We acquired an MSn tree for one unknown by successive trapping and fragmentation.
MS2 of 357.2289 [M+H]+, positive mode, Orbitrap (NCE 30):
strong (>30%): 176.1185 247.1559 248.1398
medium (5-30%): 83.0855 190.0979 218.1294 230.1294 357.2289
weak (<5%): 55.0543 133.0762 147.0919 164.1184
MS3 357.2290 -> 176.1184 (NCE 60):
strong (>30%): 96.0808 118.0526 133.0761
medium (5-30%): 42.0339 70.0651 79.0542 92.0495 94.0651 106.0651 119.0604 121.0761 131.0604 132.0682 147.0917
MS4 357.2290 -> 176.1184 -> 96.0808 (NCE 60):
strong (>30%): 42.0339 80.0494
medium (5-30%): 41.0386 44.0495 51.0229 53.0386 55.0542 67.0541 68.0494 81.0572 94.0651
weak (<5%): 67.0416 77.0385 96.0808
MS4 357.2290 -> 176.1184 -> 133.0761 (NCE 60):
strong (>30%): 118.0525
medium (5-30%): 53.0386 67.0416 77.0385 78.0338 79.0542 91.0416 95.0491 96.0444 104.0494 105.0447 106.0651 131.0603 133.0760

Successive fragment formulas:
C20H29N4O2+ -(C10H15NO2)-> C10H14N3+ -(C4H4N2)-> C6H10N+
C20H29N4O2+ -(C10H15NO2)-> C10H14N3+ -(C2H5N)-> C8H9N2+
Molecular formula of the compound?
C20H28N4O2
Which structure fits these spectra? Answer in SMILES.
O=C(C1CN(C(=O)C2CCCCC2)C1)N1CCC(c2ccncn2)CC1
